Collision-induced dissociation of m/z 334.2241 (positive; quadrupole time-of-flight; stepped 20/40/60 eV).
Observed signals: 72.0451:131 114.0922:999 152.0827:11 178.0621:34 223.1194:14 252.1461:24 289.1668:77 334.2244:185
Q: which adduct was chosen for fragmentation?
[M+H]+
Computed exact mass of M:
333.2165
Elemental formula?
C17H27N5O2
What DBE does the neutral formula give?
7
Functional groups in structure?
amide; urea; piperidine; pyrrolidine; pyrazole
What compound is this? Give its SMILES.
CN(C)C(=O)CCCn1ccc(NC(=O)N2CC3C(C2)C3(C)C)n1
Compound:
N-{1-[3-(dimethylcarbamoyl)propyl]-1H-pyrazol-3-yl}-6,6-dimethyl-3-azabicyclo[3.1.0]hexane-3-carboxamide
